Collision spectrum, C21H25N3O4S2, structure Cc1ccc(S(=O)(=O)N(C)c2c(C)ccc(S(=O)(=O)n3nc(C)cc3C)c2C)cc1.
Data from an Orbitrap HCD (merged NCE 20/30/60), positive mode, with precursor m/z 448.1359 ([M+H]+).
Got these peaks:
+++ (> 30 %) | 139.0213
++ (5–30 %) | 67.0540 95.0489 111.0262 117.0572 121.0886 132.0808 133.0886 149.0837 150.0914 270.0950 288.1059 448.1369
+ (≤ 5 %) | 79.0211 91.0541 106.0650 108.0807 118.0650 165.0787 226.1229
